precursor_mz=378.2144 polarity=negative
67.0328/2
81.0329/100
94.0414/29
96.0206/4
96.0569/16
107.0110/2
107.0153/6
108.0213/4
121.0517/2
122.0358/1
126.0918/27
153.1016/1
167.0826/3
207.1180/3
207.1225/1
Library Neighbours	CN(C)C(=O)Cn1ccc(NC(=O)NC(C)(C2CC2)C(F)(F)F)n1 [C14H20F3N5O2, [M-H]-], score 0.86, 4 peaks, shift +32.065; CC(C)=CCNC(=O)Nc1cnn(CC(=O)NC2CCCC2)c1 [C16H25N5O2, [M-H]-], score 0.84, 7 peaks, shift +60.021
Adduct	[M+HCOO]-
Neutral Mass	333.2165
Formula	C17H27N5O2
Fragments	126.0918 C7H12NO-, 94.0414 C4H4N3-, 81.0329 C5H5O-
Smiles	C=CCC(CC)NC(=O)Nc1cnn(CC(=O)NC2CCCC2)c1
Instrument	Bruker timsTOF Pro 2
Collision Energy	60 eV
Ccs	197.6
